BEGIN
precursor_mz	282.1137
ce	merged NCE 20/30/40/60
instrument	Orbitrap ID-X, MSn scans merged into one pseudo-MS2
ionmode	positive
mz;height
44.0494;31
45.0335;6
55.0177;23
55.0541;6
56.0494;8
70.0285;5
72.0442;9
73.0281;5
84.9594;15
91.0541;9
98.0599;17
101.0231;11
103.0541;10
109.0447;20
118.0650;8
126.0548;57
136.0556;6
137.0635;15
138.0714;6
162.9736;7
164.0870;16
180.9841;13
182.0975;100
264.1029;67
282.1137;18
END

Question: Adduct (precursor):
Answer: [M+H]+
Question: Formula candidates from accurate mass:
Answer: C14H16FNO4 (+0.3 ppm), C8H17FN5O3P (+4.0 ppm), C15H12FN5 (-4.4 ppm), C9H20ClN5OS (-4.6 ppm); 14 CHNOPSFCl formulas within 5 ppm
Question: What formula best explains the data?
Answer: C14H16FNO4
Question: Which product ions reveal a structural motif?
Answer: 109.0447 = fluorobenzyl; 91.0541 = benzyl/tropylium
Question: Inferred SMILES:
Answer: O=C(O)CCC(=O)N1CCOC(c2ccc(F)cc2)C1
